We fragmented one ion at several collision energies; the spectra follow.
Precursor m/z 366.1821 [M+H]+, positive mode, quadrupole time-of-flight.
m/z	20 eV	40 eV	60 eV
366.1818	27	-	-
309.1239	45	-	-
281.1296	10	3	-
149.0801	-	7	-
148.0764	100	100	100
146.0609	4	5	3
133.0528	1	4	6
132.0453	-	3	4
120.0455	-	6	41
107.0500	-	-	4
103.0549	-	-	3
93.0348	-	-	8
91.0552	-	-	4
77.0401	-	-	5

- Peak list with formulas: 309.1239 C18H17N2O3+, 281.1296 C17H17N2O2+, 148.0764 C9H10NO+, 120.0455 C7H6NO+
- Neutral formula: C21H23N3O3
- Record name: N-cyclopropyl-3-{[2-(3,4-dihydro-2H-1,4-benzoxazin-4-yl)acetamido]methyl}benzamide
- Identify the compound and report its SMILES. O=C(CN1CCOc2ccccc21)NCc1cccc(C(=O)NC2CC2)c1
